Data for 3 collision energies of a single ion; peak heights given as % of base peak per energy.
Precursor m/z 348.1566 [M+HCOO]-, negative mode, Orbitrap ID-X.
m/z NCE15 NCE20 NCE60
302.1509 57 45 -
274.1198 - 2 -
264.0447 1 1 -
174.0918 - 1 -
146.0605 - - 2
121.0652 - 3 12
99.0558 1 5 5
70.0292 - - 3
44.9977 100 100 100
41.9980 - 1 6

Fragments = 302.1509 C16H20N3O3-; 121.0652 C8H9O-
Formula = C16H21N3O3
Smiles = CCc1cccc2c1OCCC2NC(=O)N1CCNC(=O)C1
